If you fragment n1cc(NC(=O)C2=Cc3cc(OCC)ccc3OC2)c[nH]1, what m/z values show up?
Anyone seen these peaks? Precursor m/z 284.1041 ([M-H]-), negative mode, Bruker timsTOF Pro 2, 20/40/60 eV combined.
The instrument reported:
**s [>30%]** 108.021 [C4H2N3O-] / 145.030 [C9H5O2-] / 146.037 [C7H4N3O-] / 175.077 [C11H11O2-] / 255.065 [C13H9N3O3-] / 284.105 [C15H14N3O3-]
**m [5-30%]** 254.057 [C13H8N3O3-]
**w [<5%]** 116.026 [C6H2N3-] / 117.035 [C8H5O-] / 144.022 [C7H2N3O-] / 173.026 [C10H5O3-] / 201.043 / 228.054 / 230.081 / 257.094 [C14H13N2O3-]
